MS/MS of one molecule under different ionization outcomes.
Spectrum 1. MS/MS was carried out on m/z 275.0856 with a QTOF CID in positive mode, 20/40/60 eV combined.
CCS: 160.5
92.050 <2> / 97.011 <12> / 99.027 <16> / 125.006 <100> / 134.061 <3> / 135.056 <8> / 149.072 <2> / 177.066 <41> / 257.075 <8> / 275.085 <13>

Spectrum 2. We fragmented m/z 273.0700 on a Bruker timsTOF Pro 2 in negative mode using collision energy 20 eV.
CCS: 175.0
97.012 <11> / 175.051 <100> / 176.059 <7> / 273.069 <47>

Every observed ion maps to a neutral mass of 274.0783 from 275.0856 as [M+H]+; 274.0773 from 273.0700 as [M-H]-.
- Formula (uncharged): C14H14N2O2S
- Exercise: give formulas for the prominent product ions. from the [M+H]+ precursor, 177.066 C9H9N2O2+; 135.056 C7H7N2O+; 125.006 C6H5OS+; 99.027 C5H7S+; 97.011 C5H5S+
- Top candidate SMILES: CC(=O)Nc1cccc(NC(=O)c2sccc2C)c1
